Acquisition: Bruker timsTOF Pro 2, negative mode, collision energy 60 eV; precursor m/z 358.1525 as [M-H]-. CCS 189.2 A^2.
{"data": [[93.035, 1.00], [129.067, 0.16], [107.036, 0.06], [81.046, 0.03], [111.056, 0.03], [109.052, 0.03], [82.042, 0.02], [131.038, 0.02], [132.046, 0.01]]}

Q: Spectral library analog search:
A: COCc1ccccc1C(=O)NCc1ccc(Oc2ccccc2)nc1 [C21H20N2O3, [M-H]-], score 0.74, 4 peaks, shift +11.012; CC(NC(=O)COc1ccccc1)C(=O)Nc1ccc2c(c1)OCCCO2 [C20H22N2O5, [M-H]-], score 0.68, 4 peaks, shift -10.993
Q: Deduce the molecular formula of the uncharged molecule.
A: C17H21N5O4
Q: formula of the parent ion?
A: C17H20N5O4-
Q: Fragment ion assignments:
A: 129.067 C5H9N2O2-, 111.056 C5H7N2O-, 107.036 C4H3N4-, 93.035 C6H5O-, 81.046 C4H5N2-
Q: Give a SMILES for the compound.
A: CC(=O)N1CC(O)CC1C(=O)NCc1nc(COc2ccccc2)n[nH]1
Q: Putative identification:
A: (2R,4R)-1-acetyl-4-hydroxy-N-{[3-(phenoxymethyl)-1H-1,2,4-triazol-5-yl]methyl}pyrrolidine-2-carboxamide
